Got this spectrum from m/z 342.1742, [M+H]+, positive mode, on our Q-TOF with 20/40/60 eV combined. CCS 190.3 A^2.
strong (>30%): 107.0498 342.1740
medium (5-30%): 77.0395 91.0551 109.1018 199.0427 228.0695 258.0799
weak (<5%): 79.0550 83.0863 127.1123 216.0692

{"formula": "C17H27NO4S", "smiles": "CC(C)CC1COCC1NCc1ccc(S(=O)(=O)CCO)cc1"}
